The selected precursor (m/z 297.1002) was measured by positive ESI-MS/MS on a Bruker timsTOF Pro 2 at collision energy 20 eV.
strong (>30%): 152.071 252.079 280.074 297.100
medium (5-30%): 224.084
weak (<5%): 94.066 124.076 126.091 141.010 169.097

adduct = [M+H]+
formula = C14H17ClN2O3
fragments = 280.074 C14H15ClNO3+, 252.079 C13H15ClNO2+, 152.071 C8H10NO2+
rdbe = 7
name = 1-[2-(4-chlorophenoxy)acetyl]piperidine-3-carboxamide
smiles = NC(=O)C1CCCN(C(=O)COc2ccc(Cl)cc2)C1
